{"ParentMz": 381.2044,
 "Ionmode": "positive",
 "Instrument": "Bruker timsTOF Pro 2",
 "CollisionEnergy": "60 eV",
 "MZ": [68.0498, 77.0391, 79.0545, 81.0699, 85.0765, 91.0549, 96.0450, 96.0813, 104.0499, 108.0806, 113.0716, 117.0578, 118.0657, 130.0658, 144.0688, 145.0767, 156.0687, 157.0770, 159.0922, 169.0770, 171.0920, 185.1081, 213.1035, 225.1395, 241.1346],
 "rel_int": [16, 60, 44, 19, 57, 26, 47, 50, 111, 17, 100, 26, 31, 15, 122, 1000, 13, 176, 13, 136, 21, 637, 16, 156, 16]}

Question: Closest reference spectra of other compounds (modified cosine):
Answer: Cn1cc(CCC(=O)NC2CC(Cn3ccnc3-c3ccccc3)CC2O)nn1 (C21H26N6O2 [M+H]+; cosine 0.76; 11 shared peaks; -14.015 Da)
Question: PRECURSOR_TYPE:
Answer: [M+H]+
Question: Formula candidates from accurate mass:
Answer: C19H29ClN4O2 (-2.1 ppm), C20H24N6O2 (+2.8 ppm), C22H30F2OS (-3.7 ppm); 63 CHNOPSFCl formulas within 10 ppm
Question: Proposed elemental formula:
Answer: C20H24N6O2
Question: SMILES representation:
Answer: Cn1nncc1CC(=O)NC1CC(Cn2ccnc2-c2ccccc2)CC1O
